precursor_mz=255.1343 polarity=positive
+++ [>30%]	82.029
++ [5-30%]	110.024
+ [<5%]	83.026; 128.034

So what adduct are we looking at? [M+H]+
Which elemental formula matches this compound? C12H18N2O4
Looking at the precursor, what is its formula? C12H19N2O4+
2D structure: Cc1ncoc1C(=O)N(CC(=O)O)CC(C)(C)C
Instrument: Bruker timsTOF Pro 2
Which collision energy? 60 eV
CCS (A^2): 154.7
